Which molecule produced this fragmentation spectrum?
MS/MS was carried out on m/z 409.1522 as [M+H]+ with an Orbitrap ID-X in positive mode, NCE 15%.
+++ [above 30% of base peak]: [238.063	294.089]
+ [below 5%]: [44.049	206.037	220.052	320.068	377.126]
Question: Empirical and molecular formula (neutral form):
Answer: C20H25ClN2O5
Question: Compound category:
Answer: Organoheterocyclic compounds > Pyridines and derivatives > Hydropyridines
Question: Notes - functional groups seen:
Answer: ester, methoxy, primary amine, benzene ring, aryl chloride
Question: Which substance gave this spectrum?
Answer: Levamlodipine
Question: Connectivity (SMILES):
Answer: CCOC(=O)C1=C(COCCN)NC(C)=C(C(=O)OC)C1c1ccccc1Cl
